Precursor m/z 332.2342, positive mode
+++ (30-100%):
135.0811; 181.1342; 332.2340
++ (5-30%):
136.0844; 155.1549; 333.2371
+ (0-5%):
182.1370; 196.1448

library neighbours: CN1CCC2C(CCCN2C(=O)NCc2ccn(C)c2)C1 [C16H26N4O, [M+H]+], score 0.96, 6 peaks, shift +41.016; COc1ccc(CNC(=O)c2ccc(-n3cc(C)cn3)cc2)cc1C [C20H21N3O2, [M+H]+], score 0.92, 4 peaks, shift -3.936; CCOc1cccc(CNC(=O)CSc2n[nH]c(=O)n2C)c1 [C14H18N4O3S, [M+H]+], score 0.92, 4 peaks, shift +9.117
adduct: [M+H]+
candidate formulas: C16H30FN3O3 (-0.6 ppm), C18H34ClNO2 (-2.7 ppm), C19H29N3O2 (+2.9 ppm), C14H30ClN7 (+5.4 ppm), C14H29F4N3O (+6.8 ppm); 13 CHNOPSFCl formulas within 10 ppm
formula: C19H29N3O2
fragments: 181.1342 C10H17N2O+; 155.1549 C9H19N2+; 135.0811 C9H11O+
name: N-[(4-methoxy-3-methylphenyl)methyl]-6-methyl-decahydro-1,6-naphthyridine-1-carboxamide
smiles: N1(C(=O)NCc2ccc(OC)c(C)c2)CCCC2CN(C)CCC21
instrument: Bruker timsTOF Pro 2
collision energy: 20 eV
ccs: 183.2
